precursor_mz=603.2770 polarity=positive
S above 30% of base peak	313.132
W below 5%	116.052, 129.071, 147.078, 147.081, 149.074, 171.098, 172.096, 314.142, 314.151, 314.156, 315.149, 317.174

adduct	[2M+Na]+
formula	C16H19FN2O2
smiles	O=C1CCCC(C(=O)NC2CCCc3cc(F)ccc32)N1
instrument	Bruker timsTOF Pro 2
collision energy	stepped 20/40/60 eV
